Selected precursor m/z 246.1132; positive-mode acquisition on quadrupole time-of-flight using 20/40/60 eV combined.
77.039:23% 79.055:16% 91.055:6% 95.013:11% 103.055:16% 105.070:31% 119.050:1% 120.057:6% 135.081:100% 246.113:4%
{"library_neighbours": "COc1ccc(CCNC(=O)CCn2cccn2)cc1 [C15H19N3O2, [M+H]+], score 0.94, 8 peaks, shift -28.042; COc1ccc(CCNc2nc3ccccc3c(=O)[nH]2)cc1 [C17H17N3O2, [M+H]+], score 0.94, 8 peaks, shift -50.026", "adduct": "[M+H]+", "neutral_mass": "245.1052", "formula": "C14H15NO3", "smiles": "COc1ccccc1CCNC(=O)c1ccco1"}
